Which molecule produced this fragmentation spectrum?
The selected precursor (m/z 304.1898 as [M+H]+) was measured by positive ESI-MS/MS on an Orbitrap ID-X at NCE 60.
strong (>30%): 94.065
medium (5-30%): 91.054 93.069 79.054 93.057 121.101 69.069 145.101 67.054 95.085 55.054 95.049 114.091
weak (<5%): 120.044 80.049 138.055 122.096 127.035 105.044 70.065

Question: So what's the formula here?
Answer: C18H25NO3
Question: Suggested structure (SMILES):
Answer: CCOC(=O)c1ccc(NC(=O)CCC2CCCCC2)cc1
Question: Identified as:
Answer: ethyl 4-[(3-cyclohexylpropanoyl)amino]benzoate
